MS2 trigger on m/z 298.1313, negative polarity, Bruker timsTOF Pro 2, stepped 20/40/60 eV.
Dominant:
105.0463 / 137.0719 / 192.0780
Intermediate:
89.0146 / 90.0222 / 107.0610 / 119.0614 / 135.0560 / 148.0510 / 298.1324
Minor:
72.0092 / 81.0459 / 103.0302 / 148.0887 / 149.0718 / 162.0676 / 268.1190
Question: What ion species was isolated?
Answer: [M-H]-
Question: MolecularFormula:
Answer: C15H17N5O2
Question: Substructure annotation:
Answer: amide; nitrile; pyrazole
Question: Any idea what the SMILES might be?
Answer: Cn1c(C#N)ccc1C(=O)NCC1CCOC1c1cn[nH]c1
